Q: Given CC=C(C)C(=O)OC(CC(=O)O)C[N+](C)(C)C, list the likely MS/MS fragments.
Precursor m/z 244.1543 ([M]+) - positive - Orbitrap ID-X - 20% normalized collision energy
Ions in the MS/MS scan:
up to 5% | 101.0595 144.1017
5 to 30% | 60.0806 83.0489
over 30% | 85.0282 185.0807 244.1541
